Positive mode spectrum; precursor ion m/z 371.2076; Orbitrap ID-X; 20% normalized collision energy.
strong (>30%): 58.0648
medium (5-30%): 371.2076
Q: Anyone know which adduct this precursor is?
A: [M+H]+
Q: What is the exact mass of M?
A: 370.2005
Q: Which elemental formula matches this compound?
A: C20H26N4O3
Q: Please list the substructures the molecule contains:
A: amide; tertiary amine; benzene ring; pyridine
Q: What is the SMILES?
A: CC(C)c1cc(C(=O)Nc2ccc(NC(=O)CCN(C)C)cc2)cc(=O)[nH]1
